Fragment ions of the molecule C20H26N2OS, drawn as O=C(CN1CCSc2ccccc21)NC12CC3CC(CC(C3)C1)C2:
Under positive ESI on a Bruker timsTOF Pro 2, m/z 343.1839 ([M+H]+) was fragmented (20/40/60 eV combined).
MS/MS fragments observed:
+++ [> 30 %]: [135.1174, 343.1844]
++ [5–30 %]: [164.0534, 136.0220, 93.0703, 107.0860, 79.0546]
+ [≤ 5 %]: [77.0389, 207.0590]
